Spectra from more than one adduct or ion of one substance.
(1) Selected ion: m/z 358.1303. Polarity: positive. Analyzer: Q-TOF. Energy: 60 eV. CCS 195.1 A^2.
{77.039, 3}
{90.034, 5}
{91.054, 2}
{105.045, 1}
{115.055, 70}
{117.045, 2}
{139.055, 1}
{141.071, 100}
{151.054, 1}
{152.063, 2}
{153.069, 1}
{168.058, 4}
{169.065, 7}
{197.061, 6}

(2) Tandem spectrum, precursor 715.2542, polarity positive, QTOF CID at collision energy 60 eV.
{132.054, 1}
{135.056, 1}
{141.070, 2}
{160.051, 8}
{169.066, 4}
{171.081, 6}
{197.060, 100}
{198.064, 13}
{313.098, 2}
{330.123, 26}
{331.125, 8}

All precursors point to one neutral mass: 357.1230 from 358.1303 as [M+H]+, 357.1235 from 715.2542 as [2M+H]+.
Which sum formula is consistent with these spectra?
C20H15N5O2
Peak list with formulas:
from the [2M+H]+ precursor, 197.060 C13H9O2+, 171.081 C12H11O+, 169.066 C12H9O+
SMILES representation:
O=C(Nc1cccc(-c2nnn[nH]2)c1)c1cccc(Oc2ccccc2)c1
Which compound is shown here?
3-phenoxy-N-[3-(1H-1,2,3,4-tetrazol-5-yl)phenyl]benzamide
